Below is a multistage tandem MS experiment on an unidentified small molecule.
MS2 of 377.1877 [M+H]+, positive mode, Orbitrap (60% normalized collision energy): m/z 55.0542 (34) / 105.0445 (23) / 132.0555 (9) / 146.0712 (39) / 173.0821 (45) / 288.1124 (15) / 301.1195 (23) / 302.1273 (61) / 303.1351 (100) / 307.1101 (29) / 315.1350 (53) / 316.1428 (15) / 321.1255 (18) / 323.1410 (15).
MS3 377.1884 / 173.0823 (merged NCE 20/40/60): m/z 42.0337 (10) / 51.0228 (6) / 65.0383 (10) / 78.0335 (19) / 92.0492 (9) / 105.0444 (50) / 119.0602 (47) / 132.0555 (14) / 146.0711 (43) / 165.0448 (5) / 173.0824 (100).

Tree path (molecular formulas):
C21H22FN6+, minus C12H13FN2 gives C9H9N4+
{"formula": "C21H21FN6", "smiles": "Cc1c(F)c(Nc2ccc(-c3cn(C)cn3)cn2)cc2c1ncn2CC1CC1"}
